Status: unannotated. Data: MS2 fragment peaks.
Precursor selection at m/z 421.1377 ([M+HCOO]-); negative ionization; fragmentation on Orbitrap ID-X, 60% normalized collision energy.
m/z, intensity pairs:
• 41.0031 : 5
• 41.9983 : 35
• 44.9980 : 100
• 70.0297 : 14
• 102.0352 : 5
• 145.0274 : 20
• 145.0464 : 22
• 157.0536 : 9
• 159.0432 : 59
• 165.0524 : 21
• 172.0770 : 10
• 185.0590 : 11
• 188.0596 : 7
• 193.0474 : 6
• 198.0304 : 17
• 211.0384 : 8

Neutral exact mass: 376.1399. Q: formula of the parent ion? C21H20F3N2O4-. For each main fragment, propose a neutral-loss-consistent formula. 159.0432 C8H6F3-; 145.0464 C10H6F-; 41.9983 CNO-. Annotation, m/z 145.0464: C10H6F-. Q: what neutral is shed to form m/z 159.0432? C13H14N2O4. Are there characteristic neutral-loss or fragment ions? 41.9983 = cyanate. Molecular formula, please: C20H19F3N2O2. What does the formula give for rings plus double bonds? 11. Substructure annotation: amide, benzene ring, trifluoromethyl. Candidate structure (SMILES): CNC(=O)C(NC(=O)C1CC1c1ccc(C(F)(F)F)cc1)c1ccccc1.
